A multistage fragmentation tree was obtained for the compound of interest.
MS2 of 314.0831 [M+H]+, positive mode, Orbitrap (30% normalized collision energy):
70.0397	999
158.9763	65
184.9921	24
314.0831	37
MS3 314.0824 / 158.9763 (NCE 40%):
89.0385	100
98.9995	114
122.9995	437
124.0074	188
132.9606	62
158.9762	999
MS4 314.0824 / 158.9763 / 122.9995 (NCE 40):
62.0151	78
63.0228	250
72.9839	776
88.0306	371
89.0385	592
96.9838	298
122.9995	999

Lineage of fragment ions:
C14H18Cl2N3O+, minus C7H13N3O gives C7H5Cl2+, minus ClH gives C7H4Cl+
FORMULA	C14H17Cl2N3O
CLASS	Halobenzenes
SMILES	c1cc(C(O)(CCCC)Cn2cncn2)c(Cl)cc1Cl
NAME	Hexaconazole
